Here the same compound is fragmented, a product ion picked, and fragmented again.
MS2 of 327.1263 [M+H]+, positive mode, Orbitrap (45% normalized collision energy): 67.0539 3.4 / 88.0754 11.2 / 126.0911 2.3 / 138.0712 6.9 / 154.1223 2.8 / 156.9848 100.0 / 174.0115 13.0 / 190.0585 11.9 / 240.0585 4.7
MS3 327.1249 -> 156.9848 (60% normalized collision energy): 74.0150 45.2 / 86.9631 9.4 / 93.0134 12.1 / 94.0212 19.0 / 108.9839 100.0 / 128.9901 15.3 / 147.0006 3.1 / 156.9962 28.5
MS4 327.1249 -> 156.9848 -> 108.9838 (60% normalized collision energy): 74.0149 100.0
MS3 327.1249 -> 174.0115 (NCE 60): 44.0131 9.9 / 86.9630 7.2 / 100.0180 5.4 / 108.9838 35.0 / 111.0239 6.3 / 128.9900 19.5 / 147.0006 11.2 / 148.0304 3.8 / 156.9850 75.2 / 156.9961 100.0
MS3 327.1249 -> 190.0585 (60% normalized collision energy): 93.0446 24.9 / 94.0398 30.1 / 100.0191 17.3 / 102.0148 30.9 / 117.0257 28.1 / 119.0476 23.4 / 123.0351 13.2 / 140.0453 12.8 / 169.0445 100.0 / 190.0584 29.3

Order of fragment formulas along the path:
C16H21ClFN2O2+ -(C9H18N2O)-> C7H3ClFO+ -(CHFO)-> C6H2Cl+
C16H21ClFN2O2+ -(C9H15NO)-> C7H6ClFNO+
{"formula": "C16H20ClFN2O2", "smiles": "N(CC1(N2CCOCC2)CCC1)C(=O)c1c(F)cccc1Cl"}
